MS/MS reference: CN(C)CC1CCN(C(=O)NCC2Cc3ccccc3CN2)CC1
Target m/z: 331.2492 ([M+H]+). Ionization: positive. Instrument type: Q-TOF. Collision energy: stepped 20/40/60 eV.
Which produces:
85.041:154 98.098:578 105.071:362 117.071:111 143.155:331 146.097:147 189.103:999 331.250:365
